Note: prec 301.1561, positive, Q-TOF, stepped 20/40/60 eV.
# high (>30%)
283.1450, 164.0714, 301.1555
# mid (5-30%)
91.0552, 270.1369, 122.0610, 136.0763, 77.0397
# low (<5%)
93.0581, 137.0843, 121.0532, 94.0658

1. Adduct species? [M+H]+
2. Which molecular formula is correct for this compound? C17H20N2O3
3. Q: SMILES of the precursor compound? COc1ccc(C)cc1NC(=O)c1noc2c1CCCCC2
